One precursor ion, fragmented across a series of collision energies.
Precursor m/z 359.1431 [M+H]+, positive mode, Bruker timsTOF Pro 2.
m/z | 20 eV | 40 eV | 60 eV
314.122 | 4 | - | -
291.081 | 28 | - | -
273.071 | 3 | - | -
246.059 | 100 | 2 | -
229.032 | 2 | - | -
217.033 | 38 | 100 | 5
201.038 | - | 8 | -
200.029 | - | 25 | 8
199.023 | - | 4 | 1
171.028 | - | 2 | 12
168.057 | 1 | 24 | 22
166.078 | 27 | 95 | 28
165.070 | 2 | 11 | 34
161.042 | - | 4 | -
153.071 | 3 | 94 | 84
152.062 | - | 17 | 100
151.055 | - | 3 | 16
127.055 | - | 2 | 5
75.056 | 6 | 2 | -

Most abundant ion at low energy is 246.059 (C13H12NO2S+); at high energy it is 152.062 (C12H8+).
1. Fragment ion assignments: 291.081 C14H15N2O3S+; 246.059 C13H12NO2S+; 217.033 C12H9O2S+; 200.029 C12H8OS+; 171.028 C11H7S+; 153.071 C12H9+; 152.062 C12H8+; 151.055 C12H7+
2. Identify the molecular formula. C19H22N2O3S
3. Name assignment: 2-{N-cyclopentyl[1,1'-biphenyl]-2-sulfonamido}acetamide
4. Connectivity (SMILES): NC(=O)CN(C1CCCC1)S(=O)(=O)c1ccccc1-c1ccccc1
